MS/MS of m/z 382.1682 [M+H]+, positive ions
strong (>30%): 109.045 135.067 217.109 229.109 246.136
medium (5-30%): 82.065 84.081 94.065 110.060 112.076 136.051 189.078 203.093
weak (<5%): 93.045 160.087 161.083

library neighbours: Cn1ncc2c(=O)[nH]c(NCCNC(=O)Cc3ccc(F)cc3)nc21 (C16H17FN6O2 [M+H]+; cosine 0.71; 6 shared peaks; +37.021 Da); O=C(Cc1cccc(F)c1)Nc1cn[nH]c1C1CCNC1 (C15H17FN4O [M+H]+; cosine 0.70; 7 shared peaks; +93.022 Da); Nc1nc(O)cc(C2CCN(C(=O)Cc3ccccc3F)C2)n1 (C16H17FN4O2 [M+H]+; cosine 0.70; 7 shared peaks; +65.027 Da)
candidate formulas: C20H20FN5O2 (+2.2 ppm), C23H19N5O (+5.2 ppm), C13H25FN5O5P (+8.4 ppm), C14H24F5NO5 (+9.1 ppm); 79 CHNOPSFCl formulas within 10 ppm
formula: C20H20FN5O2
diagnostic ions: 109.045 = fluorobenzyl; 84.081 = tetrahydropyridinium (piperidine type)
smiles: Cc1ccnc(-c2noc(C3CCCN(C(=O)Cc4ccc(F)cc4)C3)n2)n1
instrument: Bruker timsTOF Pro 2
collision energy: 40 eV
ccs: 174.5
